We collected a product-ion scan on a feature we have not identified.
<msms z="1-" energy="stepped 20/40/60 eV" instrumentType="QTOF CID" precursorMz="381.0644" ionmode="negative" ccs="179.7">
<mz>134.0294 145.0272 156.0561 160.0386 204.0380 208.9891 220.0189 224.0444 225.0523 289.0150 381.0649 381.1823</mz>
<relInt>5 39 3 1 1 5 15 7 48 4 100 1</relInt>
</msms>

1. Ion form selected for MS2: [M-H]-
2. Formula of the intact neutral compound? C16H13F3N4O2S
3. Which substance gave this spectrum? N-{1-[(pyridin-2-yl)methyl]-1H-pyrazol-3-yl}-2-(trifluoromethyl)benzene-1-sulfonamide
4. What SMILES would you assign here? O=S(=O)(Nc1ccn(Cc2ccccn2)n1)c1ccccc1C(F)(F)F
